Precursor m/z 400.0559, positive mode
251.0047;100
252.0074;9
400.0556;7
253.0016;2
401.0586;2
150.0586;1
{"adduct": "[M+H]+", "formula": "C16H18ClN3O3S2", "fragments": "251.0047 C11H8ClN2OS+", "smiles": "CC1CN(C(=O)Nc2ncc(Cc3ccccc3Cl)s2)CCS1(=O)=O", "instrument": "Bruker timsTOF Pro 2", "collision_energy": "20 eV", "ccs": "196.8"}
